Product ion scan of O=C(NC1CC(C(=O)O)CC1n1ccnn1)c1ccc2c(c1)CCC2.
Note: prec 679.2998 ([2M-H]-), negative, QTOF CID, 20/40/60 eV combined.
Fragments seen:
-----
• 160.0764 10
• 270.1135 3
• 339.1465 100
-----
CCS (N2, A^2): 250.5
